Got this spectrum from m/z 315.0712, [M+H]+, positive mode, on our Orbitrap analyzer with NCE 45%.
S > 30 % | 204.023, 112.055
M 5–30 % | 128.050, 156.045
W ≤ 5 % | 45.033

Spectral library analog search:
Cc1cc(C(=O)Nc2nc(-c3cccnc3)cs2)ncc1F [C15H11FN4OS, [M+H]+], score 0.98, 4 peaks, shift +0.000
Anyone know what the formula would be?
C15H11FN4OS
Write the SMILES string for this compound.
Cc1cnc(C(=O)Nc2nc(-c3ccccn3)cs2)c(F)c1
